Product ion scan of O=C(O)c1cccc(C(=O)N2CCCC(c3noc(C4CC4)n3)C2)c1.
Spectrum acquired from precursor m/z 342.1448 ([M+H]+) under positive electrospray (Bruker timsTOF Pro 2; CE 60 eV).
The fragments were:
[65.039,0.25] [75.023,0.05] [93.033,0.13] [103.018,0.05] [121.029,1.00] [149.024,0.67]
CCS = 180.9
